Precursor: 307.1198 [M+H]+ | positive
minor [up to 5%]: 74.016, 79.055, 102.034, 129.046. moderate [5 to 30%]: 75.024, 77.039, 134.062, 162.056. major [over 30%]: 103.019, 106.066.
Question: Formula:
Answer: C17H14N4O2
Question: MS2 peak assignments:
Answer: 162.056 C9H8NO2+; 134.062 C8H8NO+; 106.066 C7H8N+; 103.019 C7H3O+; 79.055 C6H7+; 77.039 C6H5+; 75.024 C6H3+; 74.016 C6H2+
Question: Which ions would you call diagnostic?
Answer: 77.039 = phenyl
Question: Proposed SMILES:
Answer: CNC(=O)c1cccc(C(=O)Nc2cnc3ccccc3n2)c1
Question: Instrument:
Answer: Bruker timsTOF Pro 2
Question: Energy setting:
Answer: 60 eV
Question: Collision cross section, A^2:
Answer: 176.4
